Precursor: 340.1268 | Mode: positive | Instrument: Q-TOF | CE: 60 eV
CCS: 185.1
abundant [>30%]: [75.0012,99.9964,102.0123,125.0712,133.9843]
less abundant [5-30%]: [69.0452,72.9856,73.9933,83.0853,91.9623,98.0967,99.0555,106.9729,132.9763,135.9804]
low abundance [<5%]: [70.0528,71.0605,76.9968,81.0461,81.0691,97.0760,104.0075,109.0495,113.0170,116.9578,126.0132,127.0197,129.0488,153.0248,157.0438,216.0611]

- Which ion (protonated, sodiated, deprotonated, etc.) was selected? [M+H]+
- Proposed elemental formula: C14H21N5OS2
- Substance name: N-cyclohexyl-5-{[1-(5-ethyl-1,3,4-oxadiazol-2-yl)ethyl]sulfanyl}-1,3,4-thiadiazol-2-amine
- Which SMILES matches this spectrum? CCc1nnc(C(C)Sc2nnc(NC3CCCCC3)s2)o1
